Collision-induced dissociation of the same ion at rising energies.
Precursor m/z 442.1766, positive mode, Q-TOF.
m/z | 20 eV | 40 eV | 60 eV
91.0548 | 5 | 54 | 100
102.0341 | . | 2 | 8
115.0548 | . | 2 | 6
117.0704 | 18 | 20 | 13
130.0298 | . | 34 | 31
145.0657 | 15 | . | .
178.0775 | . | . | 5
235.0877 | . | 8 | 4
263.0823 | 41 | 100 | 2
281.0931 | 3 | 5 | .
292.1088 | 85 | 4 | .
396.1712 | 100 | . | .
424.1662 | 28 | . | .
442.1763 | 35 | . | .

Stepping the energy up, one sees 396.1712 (C25H22N3O2+) lose its lead to 91.0548 (C7H7+).
adduct	[M+H]+
formula	C26H23N3O4
smiles	Cc1ccc(C(CNC(=O)c2nn(Cc3ccccc3)c(=O)c3ccccc23)C(=O)O)cc1
name	3-[(3-benzyl-4-oxo-3,4-dihydrophthalazin-1-yl)formamido]-2-(4-methylphenyl)propanoic acid
